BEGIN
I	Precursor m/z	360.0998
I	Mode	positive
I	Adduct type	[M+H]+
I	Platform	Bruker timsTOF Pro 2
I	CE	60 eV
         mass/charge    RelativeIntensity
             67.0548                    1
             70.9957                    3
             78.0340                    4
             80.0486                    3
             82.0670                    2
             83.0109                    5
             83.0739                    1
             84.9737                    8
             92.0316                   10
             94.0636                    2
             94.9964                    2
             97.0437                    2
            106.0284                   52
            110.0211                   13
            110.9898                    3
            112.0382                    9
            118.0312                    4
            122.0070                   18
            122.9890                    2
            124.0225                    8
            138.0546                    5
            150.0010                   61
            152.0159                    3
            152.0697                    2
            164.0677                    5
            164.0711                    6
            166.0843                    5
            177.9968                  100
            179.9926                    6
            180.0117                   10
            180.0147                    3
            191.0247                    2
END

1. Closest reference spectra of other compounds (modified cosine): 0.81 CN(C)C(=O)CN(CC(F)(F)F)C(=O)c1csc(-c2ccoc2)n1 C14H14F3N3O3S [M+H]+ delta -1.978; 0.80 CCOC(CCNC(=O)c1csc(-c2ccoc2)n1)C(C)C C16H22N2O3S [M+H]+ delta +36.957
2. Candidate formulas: C15H16F3N3O2S (+2.8 ppm), C15H19F2N3OS2 (-3.4 ppm), C15H11F2N7O2 (-4.7 ppm), C13H20ClF2NO6 (-6.1 ppm), C8H13F4N9OS (+7.1 ppm); 108 CHNOPSFCl formulas within 10 ppm
3. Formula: C15H16F3N3O2S
4. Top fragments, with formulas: 177.9968 C8H4NO2S+; 150.0010 C7H4NOS+; 106.0284 C6H4NO+
5. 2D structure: O=C(NCC1CCN(CC(F)(F)F)C1)c1csc(-c2ccoc2)n1
6. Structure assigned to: 2-(furan-3-yl)-N-{[1-(2,2,2-trifluoroethyl)pyrrolidin-3-yl]methyl}-1,3-thiazole-4-carboxamide
